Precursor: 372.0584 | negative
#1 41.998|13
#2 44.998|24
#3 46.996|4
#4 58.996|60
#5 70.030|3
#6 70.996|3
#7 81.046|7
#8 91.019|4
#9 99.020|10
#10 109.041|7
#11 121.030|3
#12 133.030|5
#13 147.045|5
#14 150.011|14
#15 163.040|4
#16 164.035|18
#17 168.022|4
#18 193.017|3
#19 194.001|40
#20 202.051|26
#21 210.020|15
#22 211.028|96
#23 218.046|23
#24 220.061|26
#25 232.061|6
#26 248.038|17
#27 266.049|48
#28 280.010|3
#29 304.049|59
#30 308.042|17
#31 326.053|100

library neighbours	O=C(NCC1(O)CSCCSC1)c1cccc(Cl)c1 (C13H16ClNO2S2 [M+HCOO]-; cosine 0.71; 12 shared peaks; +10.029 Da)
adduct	[M+HCOO]-
candidate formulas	C10H5F4N9 (-0.6 ppm), C14H17NO4S2 (+0.9 ppm), C6H17Cl2F2N7S (-2.8 ppm), C9H12F3N5O3S (-3.4 ppm), C15H10FN5OS (+3.6 ppm); 42 CHNOPSFCl formulas within 5 ppm
formula	C14H17NO4S2
fragments	326.053 C14H16NO4S2-, 266.049 C12H12NO4S-, 58.996 C2H3S-
neutral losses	CH2O2 (formic acid from the adduct) to 326.053
diagnostic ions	41.998 = cyanate
groups	amide, alcohol, thioether, benzene ring
smiles	O=C(NCC1(O)CSCCSC1)c1ccc2c(c1)OCO2
instrument	Orbitrap ID-X, MSn scans merged into one pseudo-MS2
collision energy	NCE 15/20/40/60 merged
